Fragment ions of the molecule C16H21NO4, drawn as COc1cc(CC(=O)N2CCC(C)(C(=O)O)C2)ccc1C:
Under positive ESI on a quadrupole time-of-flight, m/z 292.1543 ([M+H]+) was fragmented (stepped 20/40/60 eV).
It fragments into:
strong, > 30 %:
292.154	135.081	130.087	84.081
medium, 5–30 %:
120.058	112.076	105.071	103.055	91.055	77.039
